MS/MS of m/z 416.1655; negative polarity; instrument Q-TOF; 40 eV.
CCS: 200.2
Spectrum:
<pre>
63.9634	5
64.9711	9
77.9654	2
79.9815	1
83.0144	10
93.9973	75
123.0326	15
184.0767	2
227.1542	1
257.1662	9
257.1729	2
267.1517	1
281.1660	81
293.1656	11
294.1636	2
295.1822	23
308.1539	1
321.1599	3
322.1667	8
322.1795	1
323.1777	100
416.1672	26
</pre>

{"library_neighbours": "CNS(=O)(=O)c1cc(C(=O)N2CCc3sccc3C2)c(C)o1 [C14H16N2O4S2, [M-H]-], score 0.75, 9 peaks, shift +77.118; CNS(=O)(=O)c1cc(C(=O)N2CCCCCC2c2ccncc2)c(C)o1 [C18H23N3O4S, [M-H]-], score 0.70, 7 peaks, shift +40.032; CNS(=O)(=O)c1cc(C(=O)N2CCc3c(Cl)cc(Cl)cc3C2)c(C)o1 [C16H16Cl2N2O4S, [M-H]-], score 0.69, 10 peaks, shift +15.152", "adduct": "[M-H]-", "neutral_mass": "417.1722", "formula": "C21H27N3O4S", "precursor_ion": "C21H26N3O4S-", "name": "N,5-dimethyl-4-({1'-methyl-2,3-dihydro-1H-spiro[isoquinoline-4,4'-piperidin]-2-yl}carbonyl)furan-2-sulfonamide", "smiles": "CNS(=O)(=O)c1cc(C(=O)N2Cc3ccccc3C3(CCN(C)CC3)C2)c(C)o1"}
